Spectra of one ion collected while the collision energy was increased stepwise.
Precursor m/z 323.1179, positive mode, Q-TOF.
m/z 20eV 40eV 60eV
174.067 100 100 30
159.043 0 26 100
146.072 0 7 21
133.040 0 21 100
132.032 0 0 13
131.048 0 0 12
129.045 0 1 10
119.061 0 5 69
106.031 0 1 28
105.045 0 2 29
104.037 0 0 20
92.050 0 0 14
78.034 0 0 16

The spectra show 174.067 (C9H8N3O+) as the strongest signal at low energy, with 133.040 (C7H5N2O+) taking its place at high energy.
{"adduct": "[M+H]+", "fragments": "174.067 C9H8N3O+, 146.072 C8H8N3+, 133.040 C7H5N2O+, 132.032 C7H4N2O+, 119.061 C7H7N2+, 106.031 C3H8NOS+, 105.045 C6H5N2+, 104.037 C6H4N2+", "formula": "C14H18N4O3S", "name": "(2S)-2-methyl-4-[4-(1-methyl-1H-pyrazol-4-yl)-1H-pyrrole-3-carbonyl]-1lambda6-thiomorpholine-1,1-dione", "smiles": "C(=O)(c1c[nH]cc1-c1cnn(C)c1)N1CCS(=O)(=O)C(C)C1"}
